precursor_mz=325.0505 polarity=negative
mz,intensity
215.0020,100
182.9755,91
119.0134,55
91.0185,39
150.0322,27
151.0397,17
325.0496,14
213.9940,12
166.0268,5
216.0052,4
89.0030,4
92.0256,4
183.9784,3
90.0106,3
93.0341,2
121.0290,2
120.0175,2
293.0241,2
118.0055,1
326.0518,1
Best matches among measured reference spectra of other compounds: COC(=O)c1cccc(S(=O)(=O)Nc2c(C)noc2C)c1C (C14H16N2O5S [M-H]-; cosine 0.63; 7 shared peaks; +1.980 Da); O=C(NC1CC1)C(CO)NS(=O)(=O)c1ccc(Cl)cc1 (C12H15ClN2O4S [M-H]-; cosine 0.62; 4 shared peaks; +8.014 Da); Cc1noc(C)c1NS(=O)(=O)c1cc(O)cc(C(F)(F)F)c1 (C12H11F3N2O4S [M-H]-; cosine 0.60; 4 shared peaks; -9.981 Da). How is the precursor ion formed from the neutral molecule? [M-H]-. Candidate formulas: C12H12FN4O4P (-0.7 ppm), C13H14N2O6S (+1.6 ppm), C12H4F2N10 (-3.3 ppm); 101 CHNOPSFCl formulas within 10 ppm. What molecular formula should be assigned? C13H14N2O6S. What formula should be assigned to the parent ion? C13H13N2O6S-. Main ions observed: 215.0020 C8H7O5S-, 182.9755 C7H3O4S-, 150.0322 C8H6O3-, 119.0134 C7H3O2-, 91.0185 C6H3O-. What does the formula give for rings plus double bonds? 8. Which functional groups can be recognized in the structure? ester; phenol; methoxy; sulfonamide; benzene ring. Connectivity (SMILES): COC(=O)c1cc(S(=O)(=O)Nc2c(C)noc2C)ccc1O. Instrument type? Bruker timsTOF Pro 2. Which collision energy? 20/40/60 eV combined. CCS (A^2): 235.4.
